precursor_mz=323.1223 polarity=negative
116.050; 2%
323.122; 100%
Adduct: [M-H]-
Candidate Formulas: C19H20N2OS (-0.2 ppm), C9H18F2N8OS (+1.1 ppm), C10H20N4O8 (+4.5 ppm), C12H17FN8S (+4.6 ppm), C9H21N6O5P (-4.7 ppm); 23 CHNOPSFCl formulas within 5 ppm
Formula: C19H20N2OS
Smiles: O=C(NCC1(c2ccsc2)CCCC1)c1cc2ccccc2[nH]1
Instrument: Orbitrap ID-X
Collision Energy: NCE 20
